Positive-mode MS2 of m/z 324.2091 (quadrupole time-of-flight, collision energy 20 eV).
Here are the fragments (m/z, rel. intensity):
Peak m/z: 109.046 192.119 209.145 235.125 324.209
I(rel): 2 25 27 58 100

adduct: [M+H]+
precursor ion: C17H27FN3O2+
fragments: 235.125 C13H16FN2O+, 209.145 C12H18FN2+, 192.119 C12H15FN+
diagnostic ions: 109.046 = fluorobenzyl
formula: C17H26FN3O2
rdbe: 6
smiles: CCC(CO)NC(=O)NC1CCN(Cc2ccccc2F)CC1
